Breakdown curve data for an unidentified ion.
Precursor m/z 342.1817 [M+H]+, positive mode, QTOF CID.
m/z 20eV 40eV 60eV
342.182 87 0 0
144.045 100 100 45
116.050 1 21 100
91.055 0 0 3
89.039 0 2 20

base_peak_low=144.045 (C9H6NO+); base_peak_high=116.050 (C8H6N+)
FRAGMENTS	144.045 C9H6NO+, 116.050 C8H6N+
FORMULA	C19H23N3O3
SMILES	NC(=O)C1CCOC1C1CCN(C(=O)c2cc3ccccn3c2)CC1
